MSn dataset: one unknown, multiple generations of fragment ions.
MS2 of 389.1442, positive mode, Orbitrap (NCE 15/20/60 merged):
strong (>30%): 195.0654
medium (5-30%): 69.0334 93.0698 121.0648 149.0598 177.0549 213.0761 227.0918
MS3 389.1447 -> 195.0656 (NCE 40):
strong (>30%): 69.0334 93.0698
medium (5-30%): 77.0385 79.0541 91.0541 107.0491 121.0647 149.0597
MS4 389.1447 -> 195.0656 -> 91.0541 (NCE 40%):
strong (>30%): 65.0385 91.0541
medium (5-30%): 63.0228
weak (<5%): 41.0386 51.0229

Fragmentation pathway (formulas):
C17H25O10+ -(C7H14O6)-> C10H11O4+ -(C3H4O4)-> C7H7+
adduct: [M+H]+
formula: C17H24O10
np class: Terpenoids / Monoterpenoids
smiles: COC(=O)C1=COC(OC2OC(CO)C(O)C(O)C2O)C2C(C)CC(=O)C12
name: Verbenalin
reported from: Verbena officinalis, Verbena hastata, Penstemon secundiflorus and 10 more
